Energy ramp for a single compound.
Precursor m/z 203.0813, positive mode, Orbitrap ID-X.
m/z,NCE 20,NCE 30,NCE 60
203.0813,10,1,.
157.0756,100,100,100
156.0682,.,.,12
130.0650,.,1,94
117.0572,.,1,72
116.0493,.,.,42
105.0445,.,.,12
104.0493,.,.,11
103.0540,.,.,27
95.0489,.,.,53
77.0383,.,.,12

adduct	[M+H]+
fragments	157.0756 C10H9N2+; 156.0682 C10H8N2+; 77.0383 C6H5+
formula	C11H10N2O2
name	2-(1-phenyl-1H-pyrazol-3-yl)acetic acid
smiles	O=C(O)Cc1ccn(-c2ccccc2)n1
